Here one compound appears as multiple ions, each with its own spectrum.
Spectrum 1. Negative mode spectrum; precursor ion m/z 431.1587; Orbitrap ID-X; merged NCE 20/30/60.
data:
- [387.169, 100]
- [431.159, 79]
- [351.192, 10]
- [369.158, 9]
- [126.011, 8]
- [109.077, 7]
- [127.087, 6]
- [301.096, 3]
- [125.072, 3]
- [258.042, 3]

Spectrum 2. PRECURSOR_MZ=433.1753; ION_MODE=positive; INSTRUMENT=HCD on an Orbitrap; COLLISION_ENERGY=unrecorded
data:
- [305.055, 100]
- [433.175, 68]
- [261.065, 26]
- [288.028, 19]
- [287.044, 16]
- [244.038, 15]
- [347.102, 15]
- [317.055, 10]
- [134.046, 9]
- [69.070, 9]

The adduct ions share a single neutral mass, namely 432.1660 from 431.1587 as [M-H]-, 432.1680 from 433.1753 as [M+H]+.
- Based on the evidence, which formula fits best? C20H25ClN6O3
- Give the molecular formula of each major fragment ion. from the [M-H]- precursor, 387.169 C19H24ClN6O-, 369.158 C19H22ClN6-, 351.192 C19H23N6O-, 301.096 C14H14ClN6-, 126.011 C6H5ClN-
- What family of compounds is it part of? Imidazopyrimidines / Purines and purine derivatives
- Please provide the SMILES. CC(C)C(CO)Nc1nc(Nc2ccc(C(=O)O)c(Cl)c2)c2ncn(C(C)C)c2n1
- Name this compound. Purvalanol B
